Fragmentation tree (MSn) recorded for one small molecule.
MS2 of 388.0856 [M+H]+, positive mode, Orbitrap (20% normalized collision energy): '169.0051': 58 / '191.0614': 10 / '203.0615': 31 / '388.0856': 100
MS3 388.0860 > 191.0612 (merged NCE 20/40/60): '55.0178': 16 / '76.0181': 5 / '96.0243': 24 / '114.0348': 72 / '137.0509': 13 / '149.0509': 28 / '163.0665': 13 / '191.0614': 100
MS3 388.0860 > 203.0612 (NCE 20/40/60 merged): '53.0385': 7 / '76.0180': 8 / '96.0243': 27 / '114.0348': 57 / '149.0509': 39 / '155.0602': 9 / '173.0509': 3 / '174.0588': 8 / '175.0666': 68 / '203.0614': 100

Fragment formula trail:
C19H16ClFN3O3+ -(C9H8ClNO2)-> C10H8FN2O+
C19H16ClFN3O3+ -(C8H8ClNO2)-> C11H8FN2O+
FORMULA	C19H15ClFN3O3
SMILES	COc1ccc(Cl)cc1C(=O)N1CCc2nc3ccc(F)cn3c(=O)c2C1
